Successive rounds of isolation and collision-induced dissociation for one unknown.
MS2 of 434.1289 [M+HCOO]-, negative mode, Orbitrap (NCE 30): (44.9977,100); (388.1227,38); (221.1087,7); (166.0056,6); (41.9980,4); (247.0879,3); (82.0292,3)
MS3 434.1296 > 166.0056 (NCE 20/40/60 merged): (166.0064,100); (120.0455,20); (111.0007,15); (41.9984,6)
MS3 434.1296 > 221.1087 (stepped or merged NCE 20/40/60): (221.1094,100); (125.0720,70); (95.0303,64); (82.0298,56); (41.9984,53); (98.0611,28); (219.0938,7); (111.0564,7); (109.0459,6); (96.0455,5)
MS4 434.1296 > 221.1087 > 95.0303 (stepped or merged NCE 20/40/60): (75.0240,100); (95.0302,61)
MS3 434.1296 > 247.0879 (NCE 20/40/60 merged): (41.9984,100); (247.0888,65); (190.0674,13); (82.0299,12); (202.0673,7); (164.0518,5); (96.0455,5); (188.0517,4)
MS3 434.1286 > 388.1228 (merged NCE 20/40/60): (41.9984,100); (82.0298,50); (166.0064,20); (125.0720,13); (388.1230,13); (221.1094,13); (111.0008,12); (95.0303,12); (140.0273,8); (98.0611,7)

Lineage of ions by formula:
C21H22ClFN3O4- -(CH2O2)-> C20H20ClFN3O2-
Question: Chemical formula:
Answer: C20H21ClFN3O2
Question: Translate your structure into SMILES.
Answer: O=C(NCc1ccc(Cl)cc1)NCC1CC(=O)N(Cc2ccc(F)cc2)C1
